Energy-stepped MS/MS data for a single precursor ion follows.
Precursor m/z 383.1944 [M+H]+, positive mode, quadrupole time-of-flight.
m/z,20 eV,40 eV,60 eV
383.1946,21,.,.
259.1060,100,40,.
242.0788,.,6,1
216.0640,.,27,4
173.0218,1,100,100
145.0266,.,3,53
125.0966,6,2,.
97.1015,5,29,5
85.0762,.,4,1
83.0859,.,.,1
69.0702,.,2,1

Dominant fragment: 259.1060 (C12H14F3N2O+) at low energy, 173.0218 (C8H4F3O+) at high energy.
Which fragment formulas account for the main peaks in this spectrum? 259.1060 C12H14F3N2O+; 216.0640 C10H9F3NO+; 173.0218 C8H4F3O+; 145.0266 C7H4F3+; 97.1015 C7H13+. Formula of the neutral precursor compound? C20H25F3N2O2. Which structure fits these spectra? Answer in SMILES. O=C(CC1CCCCC1)N1CCN(C(=O)c2cccc(C(F)(F)F)c2)CC1. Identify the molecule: 2-cyclohexyl-1-{4-[3-(trifluoromethyl)benzoyl]piperazin-1-yl}ethan-1-one.
